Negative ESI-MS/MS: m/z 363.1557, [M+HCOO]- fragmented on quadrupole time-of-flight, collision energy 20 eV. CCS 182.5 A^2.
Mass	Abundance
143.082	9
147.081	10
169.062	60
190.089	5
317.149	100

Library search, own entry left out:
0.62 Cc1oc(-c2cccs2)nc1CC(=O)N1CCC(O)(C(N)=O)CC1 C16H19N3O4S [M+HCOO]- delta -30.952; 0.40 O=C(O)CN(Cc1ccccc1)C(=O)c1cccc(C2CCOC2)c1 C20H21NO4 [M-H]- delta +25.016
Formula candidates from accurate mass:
C17H22N2O4 (-1.4 ppm), C9H24ClFN6O3 (-2.3 ppm), C18H23FN2S (+2.8 ppm), C8H21F3N8S (+4.1 ppm), C9H23FN4O7 (+7.6 ppm); 35 CHNOPSFCl formulas within 10 ppm
What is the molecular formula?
C17H22N2O4
What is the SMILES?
COc1ccc2c(c1)C(C(=O)N1CCOC(C)C1C(N)=O)CC2
Title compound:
(2R,3S)-4-(6-methoxy-2,3-dihydro-1H-indene-1-carbonyl)-2-methylmorpholine-3-carboxamide
